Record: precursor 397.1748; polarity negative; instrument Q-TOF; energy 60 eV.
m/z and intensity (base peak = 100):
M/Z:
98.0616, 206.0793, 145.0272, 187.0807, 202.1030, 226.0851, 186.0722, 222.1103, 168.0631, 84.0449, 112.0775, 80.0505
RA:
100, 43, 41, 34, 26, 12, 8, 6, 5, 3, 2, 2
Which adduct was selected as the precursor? [M-H]-
Q: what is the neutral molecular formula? C20H25F3N2O3
Which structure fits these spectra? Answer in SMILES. CN1CCCC(CNC(=O)C2(C(=O)O)CCC2)C1c1ccc(C(F)(F)F)cc1
